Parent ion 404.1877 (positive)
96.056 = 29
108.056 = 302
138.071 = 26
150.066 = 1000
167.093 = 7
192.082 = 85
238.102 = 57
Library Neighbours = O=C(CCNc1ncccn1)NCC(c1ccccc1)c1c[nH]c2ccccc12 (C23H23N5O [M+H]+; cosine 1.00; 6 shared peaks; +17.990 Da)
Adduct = [M+H]+
Candidate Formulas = C23H22FN5O (-1.0 ppm), C14H28ClF2N5O4 (+1.6 ppm), C12H24F3N7O5 (+3.3 ppm); 45 CHNOPSFCl formulas within 5 ppm
Formula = C23H22FN5O
Name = N-(2-(4-fluorophenyl)-2-(1H-indol-3-yl)ethyl)-3-(2-pyrimidinylamino)propanamide
Smiles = O=C(CCNc1ncccn1)NCC(c1ccc(F)cc1)c1c[nH]c2ccccc12
Instrument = Orbitrap ID-X
Collision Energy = NCE 30%
